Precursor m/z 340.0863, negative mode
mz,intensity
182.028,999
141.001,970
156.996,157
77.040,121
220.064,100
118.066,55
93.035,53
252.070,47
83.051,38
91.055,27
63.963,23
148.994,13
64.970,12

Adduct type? [M-H]-
Neutral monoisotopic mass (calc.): 341.0933
Formulas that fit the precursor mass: C15H19NO6S (+0.8 ppm), C9H20N5O5PS (+3.8 ppm), C16H20FNO2S2 (+4.8 ppm); 78 CHNOPSFCl formulas within 10 ppm
Q: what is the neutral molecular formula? C15H19NO6S
Exam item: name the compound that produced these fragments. 2-{1,9-dioxa-4-azaspiro[5.5]undecane-4-sulfonyl}benzoic acid
Structure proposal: O=C(O)c1ccccc1S(=O)(=O)N1CCOC2(CCOCC2)C1
Instrument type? Bruker timsTOF Pro 2
Energy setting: 40 eV
CCS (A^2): 172.7
